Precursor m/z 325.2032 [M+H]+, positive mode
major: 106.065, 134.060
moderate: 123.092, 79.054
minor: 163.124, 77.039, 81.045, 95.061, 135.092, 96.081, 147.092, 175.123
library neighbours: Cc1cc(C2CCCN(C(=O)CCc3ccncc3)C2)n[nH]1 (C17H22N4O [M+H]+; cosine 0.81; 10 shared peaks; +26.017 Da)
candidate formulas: C19H24N4O (+2.8 ppm), C13H26F2N4O3 (-4.2 ppm), C18H28O5 (+6.9 ppm), C13H29ClN4O3 (+9.6 ppm); 23 CHNOPSFCl formulas within 10 ppm
formula: C19H24N4O
fragments: 134.060 C8H8NO+, 123.092 C7H11N2+, 106.065 C7H8N+
smiles: NC(=O)c1ccc(CN2CCCC2c2nc3c([nH]2)CCCC3)cc1
instrument: Bruker timsTOF Pro 2
collision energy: 60 eV
ccs: 173.7
